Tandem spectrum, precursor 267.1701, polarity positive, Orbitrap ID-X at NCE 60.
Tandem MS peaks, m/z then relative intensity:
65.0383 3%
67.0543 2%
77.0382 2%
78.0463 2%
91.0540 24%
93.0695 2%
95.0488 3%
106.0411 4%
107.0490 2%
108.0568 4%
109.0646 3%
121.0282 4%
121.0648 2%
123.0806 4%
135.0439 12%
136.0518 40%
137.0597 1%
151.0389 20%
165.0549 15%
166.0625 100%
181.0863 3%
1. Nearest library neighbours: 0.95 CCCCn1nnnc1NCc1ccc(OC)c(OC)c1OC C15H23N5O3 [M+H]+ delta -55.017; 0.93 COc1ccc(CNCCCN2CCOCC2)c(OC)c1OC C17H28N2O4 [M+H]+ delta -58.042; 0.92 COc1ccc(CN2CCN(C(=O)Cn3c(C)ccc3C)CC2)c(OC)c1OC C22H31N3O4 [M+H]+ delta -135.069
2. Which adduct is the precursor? [M+H]+
3. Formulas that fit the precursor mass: C14H22N2O3 (-0.8 ppm), C9H23ClN6O (+2.4 ppm), C8H23N6O2P (+3.1 ppm), C7H22N8OS (-3.4 ppm), C7H19FN8O2 (+5.0 ppm); 6 CHNOPSFCl formulas within 5 ppm
4. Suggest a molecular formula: C14H22N2O3
5. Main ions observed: 166.0625 C9H10O3+, 165.0549 C9H9O3+, 151.0389 C8H7O3+, 136.0518 C8H8O2+, 135.0439 C8H7O2+, 121.0282 C7H5O2+, 106.0411 C7H6O+, 91.0540 C7H7+
6. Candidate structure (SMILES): COc1ccc(CN2CCNCC2)c(OC)c1OC
7. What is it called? Trimetazidine
